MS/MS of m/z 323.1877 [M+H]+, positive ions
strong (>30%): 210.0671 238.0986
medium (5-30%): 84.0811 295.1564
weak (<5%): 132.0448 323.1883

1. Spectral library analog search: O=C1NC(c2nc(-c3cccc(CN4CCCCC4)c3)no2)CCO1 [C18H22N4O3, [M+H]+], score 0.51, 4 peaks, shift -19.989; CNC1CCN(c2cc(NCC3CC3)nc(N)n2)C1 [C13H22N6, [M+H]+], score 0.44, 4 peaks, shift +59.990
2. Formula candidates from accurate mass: C18H27ClN2O (-2.4 ppm), C19H22N4O (+3.3 ppm), C13H24F2N4O3 (-3.8 ppm), C9H20F2N10O (+4.5 ppm), C12H19FN10 (+8.1 ppm); 23 CHNOPSFCl formulas within 10 ppm
3. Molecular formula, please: C19H22N4O
4. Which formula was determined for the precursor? C19H23N4O+
5. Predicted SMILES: C1CCN(Cc2cccc(-c3noc(C4(C#N)CCC4)n3)c2)CC1
6. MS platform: Bruker timsTOF Pro 2
7. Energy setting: 40 eV
8. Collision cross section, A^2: 189.4
